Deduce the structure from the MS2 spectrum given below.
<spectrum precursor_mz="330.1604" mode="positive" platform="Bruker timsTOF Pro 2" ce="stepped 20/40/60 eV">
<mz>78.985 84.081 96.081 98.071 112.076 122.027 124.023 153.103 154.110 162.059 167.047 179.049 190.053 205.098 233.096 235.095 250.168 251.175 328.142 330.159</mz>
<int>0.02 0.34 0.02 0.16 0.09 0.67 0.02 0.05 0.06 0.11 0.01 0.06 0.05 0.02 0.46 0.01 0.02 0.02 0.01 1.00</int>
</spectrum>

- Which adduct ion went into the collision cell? [M+H]+
- Write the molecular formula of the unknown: C13H23N5O3S
- Moieties: amide, sulfonamide, piperidine
- SMILES: Cc1nc(C)n(C2CCCN(C(=O)CN(C)S(C)(=O)=O)C2)n1
- State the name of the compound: N-{2-[3-(3,5-dimethyl-1H-1,2,4-triazol-1-yl)piperidin-1-yl]-2-oxoethyl}-N-methylmethanesulfonamide
